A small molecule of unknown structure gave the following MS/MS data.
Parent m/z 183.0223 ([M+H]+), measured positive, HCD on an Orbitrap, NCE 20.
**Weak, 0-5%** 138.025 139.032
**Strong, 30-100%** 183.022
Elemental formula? C7H6N2O2S. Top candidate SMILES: c1(CC(=O)O)csc2nccn12.
